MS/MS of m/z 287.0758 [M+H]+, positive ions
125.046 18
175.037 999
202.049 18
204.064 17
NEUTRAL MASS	286.0678
CANDIDATE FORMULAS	C13H13ClF2N2O (+0.3 ppm), C11H9F3N4O2 (+2.7 ppm), C9H15FO9 (-5.2 ppm), C12H18Cl2F2O (-6.1 ppm); 40 CHNOPSFCl formulas within 10 ppm
FORMULA	C11H9F3N4O2
RDBE	8
SMILES	O=C(NCc1ccc(OC(F)(F)F)cc1)c1cn[nH]n1
INSTRUMENT	Bruker timsTOF Pro 2
COLLISION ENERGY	20 eV
CCS	163.3
